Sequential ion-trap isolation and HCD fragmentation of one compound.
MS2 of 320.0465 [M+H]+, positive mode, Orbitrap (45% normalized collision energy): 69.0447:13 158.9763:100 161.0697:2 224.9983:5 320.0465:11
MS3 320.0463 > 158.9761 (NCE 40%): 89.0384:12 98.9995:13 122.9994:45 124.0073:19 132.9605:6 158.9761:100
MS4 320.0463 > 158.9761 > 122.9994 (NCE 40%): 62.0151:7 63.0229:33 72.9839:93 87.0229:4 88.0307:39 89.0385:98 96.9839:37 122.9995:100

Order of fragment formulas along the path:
C14H12Cl2N5+ -(C7H7N5)-> C7H5Cl2+ -(ClH)-> C7H4Cl+
{"formula": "C14H11Cl2N5", "smiles": "Clc1ccc(CNc2cc(-n3ccnc3)ncn2)c(Cl)c1"}
